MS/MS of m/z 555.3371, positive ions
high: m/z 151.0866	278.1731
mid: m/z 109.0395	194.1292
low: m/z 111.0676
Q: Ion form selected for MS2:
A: [2M+H]+
Q: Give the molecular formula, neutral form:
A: C12H19N7O
Q: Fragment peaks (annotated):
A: 278.1731 C12H20N7O+; 194.1292 C10H16N3O+; 151.0866 C8H11N2O+; 111.0676 C4H7N4+; 109.0395 C5H5N2O+
Q: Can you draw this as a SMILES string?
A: Cc1cc(C(=O)NC(C)c2nnnn2C)nn1C(C)C
Q: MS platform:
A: Bruker timsTOF Pro 2
Q: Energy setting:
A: 20/40/60 eV combined
Q: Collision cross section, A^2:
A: 218.7
